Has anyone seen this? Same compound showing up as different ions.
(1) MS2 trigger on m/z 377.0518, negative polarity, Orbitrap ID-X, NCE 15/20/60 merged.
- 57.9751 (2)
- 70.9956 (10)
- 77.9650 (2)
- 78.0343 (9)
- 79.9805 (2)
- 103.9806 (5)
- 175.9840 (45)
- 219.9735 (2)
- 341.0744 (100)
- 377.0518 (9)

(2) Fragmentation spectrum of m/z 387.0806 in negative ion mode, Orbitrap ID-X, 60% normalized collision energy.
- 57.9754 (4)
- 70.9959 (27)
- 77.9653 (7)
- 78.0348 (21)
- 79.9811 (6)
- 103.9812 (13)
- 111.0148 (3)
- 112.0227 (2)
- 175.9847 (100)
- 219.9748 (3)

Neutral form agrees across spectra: 342.0824 from 377.0518 as [M+Cl]-; 342.0824 from 387.0806 as [M+HCOO]-.
What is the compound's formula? C13H18N4O3S2
Major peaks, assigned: from the [M+Cl]- precursor, 341.0744 C13H17N4O3S2-, 175.9840 C5H6NO2S2-, 78.0343 C5H4N-
Which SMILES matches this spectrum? Cc1cc(S(N)(=O)=O)sc1C(=O)NCCCn1ccnc1C
